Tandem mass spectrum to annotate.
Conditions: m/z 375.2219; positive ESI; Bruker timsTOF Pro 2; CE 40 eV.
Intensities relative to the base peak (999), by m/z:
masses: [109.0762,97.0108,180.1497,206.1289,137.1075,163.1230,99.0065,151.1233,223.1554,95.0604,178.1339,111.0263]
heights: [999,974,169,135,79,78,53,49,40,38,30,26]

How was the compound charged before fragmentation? [M+H]+
Which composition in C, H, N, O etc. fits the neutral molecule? C20H30N4OS
2D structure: CC(C)CC(NC(=O)N1Cc2cnn(C)c2CC(C)(C)C1)c1cccs1
State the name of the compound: 1,7,7-trimethyl-N-[3-methyl-1-(thiophen-2-yl)butyl]-1H,4H,5H,6H,7H,8H-pyrazolo[4,3-c]azepine-5-carboxamide
